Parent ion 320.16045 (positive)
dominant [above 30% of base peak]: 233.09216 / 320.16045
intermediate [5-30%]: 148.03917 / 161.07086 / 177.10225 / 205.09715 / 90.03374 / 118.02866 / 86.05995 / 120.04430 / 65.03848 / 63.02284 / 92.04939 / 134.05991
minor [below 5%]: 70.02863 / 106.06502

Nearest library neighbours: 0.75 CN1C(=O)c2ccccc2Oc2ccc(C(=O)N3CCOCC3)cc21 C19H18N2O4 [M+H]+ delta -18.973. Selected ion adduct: [M+H]+. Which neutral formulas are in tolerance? C16H21N3O4 (-0.1 ppm), C13H22FN3O5 (-3.7 ppm), C11H21F4N3O3 (+4.0 ppm); 16 CHNOPSFCl formulas within 5 ppm. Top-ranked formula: C16H21N3O4. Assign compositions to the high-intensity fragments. 233.09216 C12H13N2O3+, 205.09715 C11H13N2O2+, 177.10225 C10H13N2O+, 161.07086 C9H9N2O+, 148.03917 C8H6NO2+. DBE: 8. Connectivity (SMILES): Nc1cc(C(=O)N2CCOCC2)cc(C(=O)N2CCOCC2)c1. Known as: 3,5-bis(4-morpholinylcarbonyl)phenylamine. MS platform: Orbitrap ID-X, MSn scans merged into one pseudo-MS2. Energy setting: stepped or merged NCE 20/30/40/60.
